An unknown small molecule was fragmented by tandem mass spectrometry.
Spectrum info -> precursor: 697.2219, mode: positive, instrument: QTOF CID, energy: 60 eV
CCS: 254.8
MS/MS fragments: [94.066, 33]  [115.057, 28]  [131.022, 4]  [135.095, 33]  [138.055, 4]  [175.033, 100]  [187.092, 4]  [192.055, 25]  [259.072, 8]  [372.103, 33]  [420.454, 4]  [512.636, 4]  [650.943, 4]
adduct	[2M+H]+
formula	C16H20N4OS2
groups	urea; thioether; benzene ring
smiles	CC1(CNC(=O)NCc2nnc(-c3ccccc3)s2)CCCS1
name	3-[(2-methylthiolan-2-yl)methyl]-1-[(5-phenyl-1,3,4-thiadiazol-2-yl)methyl]urea
